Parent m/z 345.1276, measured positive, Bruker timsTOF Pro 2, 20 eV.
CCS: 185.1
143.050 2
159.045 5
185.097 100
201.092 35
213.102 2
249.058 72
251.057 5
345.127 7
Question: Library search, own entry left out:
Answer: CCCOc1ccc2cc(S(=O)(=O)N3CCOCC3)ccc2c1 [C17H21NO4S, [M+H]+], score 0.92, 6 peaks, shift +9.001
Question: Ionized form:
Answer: [M+H]+
Question: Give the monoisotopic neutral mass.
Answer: 344.1195
Question: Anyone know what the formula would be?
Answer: C18H20N2O3S
Question: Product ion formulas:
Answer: 249.058 C13H13O3S+, 185.097 C13H13O+
Question: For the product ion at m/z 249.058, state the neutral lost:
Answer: C5H8N2
Question: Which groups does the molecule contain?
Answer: benzene ring, pyrazole
Question: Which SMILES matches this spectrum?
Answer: CCCOc1ccc2cc(S(=O)(=O)n3nc(C)cc3C)ccc2c1
